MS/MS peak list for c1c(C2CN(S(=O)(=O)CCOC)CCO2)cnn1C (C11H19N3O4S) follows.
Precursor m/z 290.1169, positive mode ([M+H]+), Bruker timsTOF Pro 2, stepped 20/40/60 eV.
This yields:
less abundant (5 to 30%): [83.061; 85.053; 95.061; 107.061; 109.077; 111.056; 125.072; 166.054; 166.098; 290.118]
abundant (over 30%): [136.088; 167.106]
